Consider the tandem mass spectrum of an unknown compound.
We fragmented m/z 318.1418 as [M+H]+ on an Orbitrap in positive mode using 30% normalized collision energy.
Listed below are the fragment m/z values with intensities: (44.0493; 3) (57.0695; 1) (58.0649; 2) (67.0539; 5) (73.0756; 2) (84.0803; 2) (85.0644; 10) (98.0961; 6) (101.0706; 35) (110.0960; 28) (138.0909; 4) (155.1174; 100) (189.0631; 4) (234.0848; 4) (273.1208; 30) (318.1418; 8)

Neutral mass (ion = [M+H]+): 318.1418 - 1.0073 = 317.1345 Da.
Accurate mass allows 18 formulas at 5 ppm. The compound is C14H18F3N3O2 (-1.9 ppm, 6 rings plus double bonds).
Main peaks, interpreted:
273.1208 C13H16F3N2O+, loss of formamide (or NH3 + CO) (CH3NO)
155.1174 C8H15N2O+, loss of C6H4F3NO
110.0960 C7H12N+, loss of C7H7F3N2O2
101.0706 C4H9N2O+, loss of C10H10F3NO
85.0644 C5H9O+, loss of C9H10F3N3O
Substructure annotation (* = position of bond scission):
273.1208 *CN1CCCC(COc2ncccc2C(F)(F)F)C1
155.1174 *CC1CCCN(CC(N)=O)C1
110.0960 *CC1CCCN(C*)C1
Annotation: NC(=O)CN1CCCC(COc2ncccc2C(F)(F)F)C1, C14H18F3N3O2
